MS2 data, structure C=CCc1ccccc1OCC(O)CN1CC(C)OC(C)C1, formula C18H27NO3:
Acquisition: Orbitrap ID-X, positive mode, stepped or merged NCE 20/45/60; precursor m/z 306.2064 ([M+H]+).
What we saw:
| m/z | rel. int. | ion |
|---|---|---|
| 306.2063 | 999 | C18H28NO3+ |
| 128.1065 | 511 | C7H14NO+ |
| 70.0647 | 166 | C4H8N+ |
| 91.0538 | 99 | C7H7+ |
| 172.1329 | 99 | C9H18NO2+ |
| 110.0960 | 78 | C7H12N+ |
| 154.1221 | 67 | C9H16NO+ |
| 130.1222 | 52 | C7H16NO+ |
| 98.0959 | 48 | C6H12N+ |
| 114.0909 | 39 | C6H12NO+ |
| 84.0803 | 33 | C5H10N+ |
| 86.0596 | 32 | C4H8NO+ |
| 71.0726 | 32 | C4H9N+ |
| 42.0337 | 29 | C2H4N+ |
| 117.0694 | 28 | C9H9+ |
| 59.0488 | 27 | C3H7O+ |
